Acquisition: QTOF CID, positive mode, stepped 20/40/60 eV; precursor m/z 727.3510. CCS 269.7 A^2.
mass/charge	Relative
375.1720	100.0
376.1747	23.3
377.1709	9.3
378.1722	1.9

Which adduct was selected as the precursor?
[2M+Na]+
Q: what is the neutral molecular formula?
C18H28N2O3S
What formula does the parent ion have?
C36H56N4NaO6S2+
